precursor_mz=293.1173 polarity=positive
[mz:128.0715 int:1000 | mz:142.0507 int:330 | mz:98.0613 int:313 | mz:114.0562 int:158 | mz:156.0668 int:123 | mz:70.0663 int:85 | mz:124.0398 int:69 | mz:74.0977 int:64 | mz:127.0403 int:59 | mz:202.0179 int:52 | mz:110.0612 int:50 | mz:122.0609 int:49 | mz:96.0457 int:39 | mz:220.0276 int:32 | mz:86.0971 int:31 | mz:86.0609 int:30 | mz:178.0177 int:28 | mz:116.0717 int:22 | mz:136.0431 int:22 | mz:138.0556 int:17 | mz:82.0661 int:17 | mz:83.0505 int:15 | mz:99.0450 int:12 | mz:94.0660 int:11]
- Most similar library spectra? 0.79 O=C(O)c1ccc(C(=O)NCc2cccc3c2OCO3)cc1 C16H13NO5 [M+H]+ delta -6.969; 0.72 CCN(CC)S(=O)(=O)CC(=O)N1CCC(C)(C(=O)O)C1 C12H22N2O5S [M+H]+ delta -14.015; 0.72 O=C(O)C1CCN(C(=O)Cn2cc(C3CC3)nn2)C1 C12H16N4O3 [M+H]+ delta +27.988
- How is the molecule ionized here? [M+H]+
- So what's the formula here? C11H20N2O5S
- Translate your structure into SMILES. CCN(CC)S(=O)(=O)CC(=O)N1CCC(C(=O)O)C1
- Which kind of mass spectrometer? Bruker timsTOF Pro 2
- Collision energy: 40 eV
- Collision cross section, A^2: 163.8
